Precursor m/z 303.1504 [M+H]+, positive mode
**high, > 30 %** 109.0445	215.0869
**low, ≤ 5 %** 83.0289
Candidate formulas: C17H19FN2O2 (+0.2 ppm), C10H19FN8S (-2.0 ppm), C20H18N2O (+4.0 ppm); 15 CHNOPSFCl formulas within 5 ppm. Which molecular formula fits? C17H19FN2O2. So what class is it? Carboxylic acids and derivatives / Amino acids, peptides, and analogues. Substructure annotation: amide; secondary amine; benzene ring; aryl fluoride. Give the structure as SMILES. CC(NCc1ccc(OCc2cccc(F)c2)cc1)C(N)=O. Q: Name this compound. Safinamide. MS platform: Orbitrap ID-X. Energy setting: NCE 15/20/60 merged.
